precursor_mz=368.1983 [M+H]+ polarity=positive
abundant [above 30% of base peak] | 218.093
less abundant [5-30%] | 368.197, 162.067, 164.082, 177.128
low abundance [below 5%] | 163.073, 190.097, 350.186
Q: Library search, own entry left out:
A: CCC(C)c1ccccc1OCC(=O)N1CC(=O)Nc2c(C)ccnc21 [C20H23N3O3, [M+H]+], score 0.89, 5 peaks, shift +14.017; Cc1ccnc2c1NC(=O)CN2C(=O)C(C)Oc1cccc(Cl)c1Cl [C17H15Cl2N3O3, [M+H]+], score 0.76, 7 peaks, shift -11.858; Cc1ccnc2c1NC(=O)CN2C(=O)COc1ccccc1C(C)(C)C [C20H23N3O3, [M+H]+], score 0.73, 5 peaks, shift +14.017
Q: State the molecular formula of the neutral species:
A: C21H25N3O3
Q: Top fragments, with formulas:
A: 218.093 C11H12N3O2+, 164.082 C8H10N3O+, 162.067 C8H8N3O+
Q: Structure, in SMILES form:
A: Cc1ccc(C(C)C)c(OC(C)C(=O)N2CC(=O)Nc3c(C)ccnc32)c1
Q: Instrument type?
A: Bruker timsTOF Pro 2
Q: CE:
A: 20 eV
Q: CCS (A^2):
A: 191.0
